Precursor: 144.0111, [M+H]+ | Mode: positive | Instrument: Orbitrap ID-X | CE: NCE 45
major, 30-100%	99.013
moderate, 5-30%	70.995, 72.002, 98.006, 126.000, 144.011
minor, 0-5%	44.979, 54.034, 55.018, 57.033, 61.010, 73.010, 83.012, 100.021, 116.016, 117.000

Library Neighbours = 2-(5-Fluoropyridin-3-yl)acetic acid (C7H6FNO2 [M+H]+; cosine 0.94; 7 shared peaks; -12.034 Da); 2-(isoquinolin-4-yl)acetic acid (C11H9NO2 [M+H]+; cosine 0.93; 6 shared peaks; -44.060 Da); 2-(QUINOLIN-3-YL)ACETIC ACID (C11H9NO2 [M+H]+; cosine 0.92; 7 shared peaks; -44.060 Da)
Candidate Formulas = C5H5NO2S (-1.9 ppm)
Formula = C5H5NO2S
Groups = carboxylic acid; thiazole
Smiles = O=C(O)Cc1cncs1
Name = 2-(Thiazol-5-yl)acetic acid
